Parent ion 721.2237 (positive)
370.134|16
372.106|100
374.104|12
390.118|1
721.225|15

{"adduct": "[2M+Na]+", "formula": "C15H19ClF3N3O", "precursor_ion": "C30H38Cl2F6N6NaO2+", "instrument": "Bruker timsTOF Pro 2", "collision_energy": "20 eV", "ccs": "258.4"}
